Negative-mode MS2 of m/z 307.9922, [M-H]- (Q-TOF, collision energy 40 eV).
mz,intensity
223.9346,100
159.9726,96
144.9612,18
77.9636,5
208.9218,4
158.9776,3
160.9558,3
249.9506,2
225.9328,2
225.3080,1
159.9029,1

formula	C11H13Cl2NO3S
smiles	N(C1CC(C)(O)C1)S(=O)(=O)c1cc(Cl)cc(Cl)c1
name	3,5-dichloro-N-[(1r,3s)-3-hydroxy-3-methylcyclobutyl]benzene-1-sulfonamide
